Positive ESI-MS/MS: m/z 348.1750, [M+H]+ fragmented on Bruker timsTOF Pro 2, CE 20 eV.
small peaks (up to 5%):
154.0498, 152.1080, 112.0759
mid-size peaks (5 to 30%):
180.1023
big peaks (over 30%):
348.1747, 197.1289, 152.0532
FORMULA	C18H25N3O2S
GROUPS	amide; piperidine; thiazole
SMILES	O=C(NC1(c2nccs2)CCCC1)C1CCCN(C(=O)C2CC2)C1
